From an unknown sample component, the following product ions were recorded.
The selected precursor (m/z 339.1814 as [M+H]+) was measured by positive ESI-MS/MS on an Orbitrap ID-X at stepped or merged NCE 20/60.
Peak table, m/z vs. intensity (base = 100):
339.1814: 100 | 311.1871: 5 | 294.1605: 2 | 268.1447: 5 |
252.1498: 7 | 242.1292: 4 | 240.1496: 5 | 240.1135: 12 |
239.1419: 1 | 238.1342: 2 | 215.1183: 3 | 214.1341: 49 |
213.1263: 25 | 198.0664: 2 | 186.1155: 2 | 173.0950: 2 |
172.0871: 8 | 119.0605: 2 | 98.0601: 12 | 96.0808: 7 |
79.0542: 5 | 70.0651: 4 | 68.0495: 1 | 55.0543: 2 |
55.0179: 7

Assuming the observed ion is [M+H]+, M is 339.1814 - 1.0073 = 338.1741 Da.
Tolerance 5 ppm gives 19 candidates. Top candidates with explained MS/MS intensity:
C19H22N4O2 -0.5 ppm, 100%
C9H20F2N10O2 +0.7 ppm, 99%
C12H19FN10O +4.1 ppm, 95%
C19H22N4O2 is favoured by the fragmentation data (-0.5 ppm; RDBE 11).
Diagnostic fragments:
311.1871 C18H23N4O+, loss of carbon monoxide (CO)
268.1447 C16H18N3O+, loss of C3H5NO
252.1498 C16H18N3+, loss of C3H5NO2
240.1135 C14H14N3O+, loss of C5H9NO
214.1341 C13H16N3+, loss of C6H7NO2
172.0871 C10H10N3+, loss of C9H13NO2
98.0601 C5H8NO+, loss of C14H15N3O
79.0542 C6H7+, loss of C13H16N4O2
55.0179 C3H3O+, loss of C16H20N4O
Substructures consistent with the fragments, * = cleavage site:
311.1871 *CCCC(N*)C(=O)Nc1ccc(-c2ncc3n2CCCC3)cc1
268.1447 *CC(*)C(=O)Nc1ccc(-c2ncc3n2CCCC3)cc1
240.1135 *C(=O)Nc1ccc(-c2ncc3n2CCCC3)cc1
214.1341 *Nc1ccc(-c2ncc3n2CCCC3)cc1
Candidate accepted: O=C1CCCC(C(=O)Nc2ccc(-c3ncc4n3CCCC4)cc2)N1, C19H22N4O2.
